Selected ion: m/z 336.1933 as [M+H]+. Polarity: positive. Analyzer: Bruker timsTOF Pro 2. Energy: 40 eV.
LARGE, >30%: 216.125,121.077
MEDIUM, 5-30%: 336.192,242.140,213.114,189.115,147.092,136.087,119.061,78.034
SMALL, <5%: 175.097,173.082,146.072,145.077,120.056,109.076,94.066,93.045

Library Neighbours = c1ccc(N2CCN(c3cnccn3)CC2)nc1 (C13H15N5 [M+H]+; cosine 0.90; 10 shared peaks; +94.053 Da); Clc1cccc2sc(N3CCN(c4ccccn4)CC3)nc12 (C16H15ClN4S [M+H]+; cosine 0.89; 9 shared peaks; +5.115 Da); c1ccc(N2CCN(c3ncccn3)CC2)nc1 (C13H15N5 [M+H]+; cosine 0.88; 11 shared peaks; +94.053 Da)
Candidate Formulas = C18H21N7 (+0.5 ppm), C10H22F5N7 (+1.0 ppm), C17H31ClFNS (+3.1 ppm), C14H27ClFN5O (-8.3 ppm); 29 CHNOPSFCl formulas within 10 ppm
Formula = C18H21N7
Fragments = 216.125 C11H14N5+; 147.092 C9H11N2+; 121.077 C7H9N2+
Smiles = Cc1cc(C)n(-c2cncc(N3CCN(c4ccccn4)CC3)n2)n1
